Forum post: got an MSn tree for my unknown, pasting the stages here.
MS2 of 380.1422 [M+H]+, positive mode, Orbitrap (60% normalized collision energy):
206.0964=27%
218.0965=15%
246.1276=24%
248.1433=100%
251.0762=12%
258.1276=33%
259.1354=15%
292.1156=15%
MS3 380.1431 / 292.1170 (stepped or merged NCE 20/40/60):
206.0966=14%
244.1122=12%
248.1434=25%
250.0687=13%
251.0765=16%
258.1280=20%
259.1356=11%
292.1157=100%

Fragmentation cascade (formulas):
C21H22N3O2S+, minus C2H4N2O2 gives C19H18NS+
{"formula": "C21H21N3O2S", "class": "Piperidines / Phenylpiperidines", "smiles": "N1C(=O)SC(=Cc2cccc(-c3ccccc3)c2N2CCCC(N)C2)C1=O"}
